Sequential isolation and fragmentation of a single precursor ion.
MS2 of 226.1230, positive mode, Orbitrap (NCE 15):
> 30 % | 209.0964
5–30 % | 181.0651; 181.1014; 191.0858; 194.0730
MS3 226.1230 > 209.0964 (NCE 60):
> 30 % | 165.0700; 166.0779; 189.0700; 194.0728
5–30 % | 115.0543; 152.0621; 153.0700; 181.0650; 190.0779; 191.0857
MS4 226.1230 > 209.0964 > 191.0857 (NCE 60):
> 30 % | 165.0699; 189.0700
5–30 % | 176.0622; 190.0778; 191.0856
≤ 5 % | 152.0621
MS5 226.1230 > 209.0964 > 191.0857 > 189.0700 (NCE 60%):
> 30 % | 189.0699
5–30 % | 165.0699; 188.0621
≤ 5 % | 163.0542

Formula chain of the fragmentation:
C15H16NO+ -(H3N)-> C15H13O+ -(H2O)-> C15H11+ -(H2)-> C15H9+
Adduct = [M+H]+
Formula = C15H15NO
Smiles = NC1CC1c1ccc(-c2cccc(O)c2)cc1
Name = OG-L002
